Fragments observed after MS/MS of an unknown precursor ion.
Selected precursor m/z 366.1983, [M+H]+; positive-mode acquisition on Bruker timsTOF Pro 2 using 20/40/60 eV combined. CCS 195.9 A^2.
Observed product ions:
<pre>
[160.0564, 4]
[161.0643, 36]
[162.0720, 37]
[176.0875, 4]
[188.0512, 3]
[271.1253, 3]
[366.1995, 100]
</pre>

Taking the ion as [M+H]+, the neutral mass is 366.1983 - 1.0073 = 365.1910 Da.
The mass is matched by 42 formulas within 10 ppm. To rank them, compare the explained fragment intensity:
C22H24FN3O +1.9 ppm, 100%
C20H29FNO2P -2.7 ppm, 100%
C19H25F2N3O2 -1.3 ppm, 97%
Result: C22H24FN3O (+1.9 ppm, RDBE 12). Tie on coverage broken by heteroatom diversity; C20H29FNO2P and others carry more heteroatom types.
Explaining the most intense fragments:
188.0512 C11H7FNO+, loss of C11H18N2
162.0720 C10H9FN+, loss of C12H16N2O
161.0643 C10H8FN+, loss of C12H17N2O
160.0564 C10H7FN+, loss of C12H18N2O
In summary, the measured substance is Cc1cc(C(=O)N2CCC(n3c(C)ccc3C)CC2)c2ccc(F)cc2n1, of composition C22H24FN3O.
